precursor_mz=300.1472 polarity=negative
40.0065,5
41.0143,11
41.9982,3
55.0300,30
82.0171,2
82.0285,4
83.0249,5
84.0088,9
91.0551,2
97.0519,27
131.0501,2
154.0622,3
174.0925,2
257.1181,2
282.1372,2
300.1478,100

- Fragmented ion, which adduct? [M-H]-
- Which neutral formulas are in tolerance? C7H21ClFN9O (+1.0 ppm), C9H25Cl2N7 (-1.2 ppm), C15H19N5O2 (+2.0 ppm), C11H24FNO7 (+2.6 ppm), C14H24ClN3O2 (-4.1 ppm); 11 CHNOPSFCl formulas within 5 ppm
- What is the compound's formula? C15H19N5O2
- What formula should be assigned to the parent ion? C15H18N5O2-
- Exercise: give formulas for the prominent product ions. 97.0519 C3H5N4-, 84.0088 C3H2NO2-, 83.0249 C3H3N2O-, 55.0300 C2H3N2-, 41.0143 CHN2-
- Library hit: rac-(3R,4S)-3-benzyl-4-hydroxy-N-(1-methyl-1H-1,2,3-triazol-5-yl)pyrrolidine-1-carboxamide
- Suggested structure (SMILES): N1(C(=O)Nc2cnnn2C)CC(O)C(Cc2ccccc2)C1
- MS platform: Orbitrap ID-X, MSn scans merged into one pseudo-MS2
- Which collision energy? merged NCE 20/40/45/60
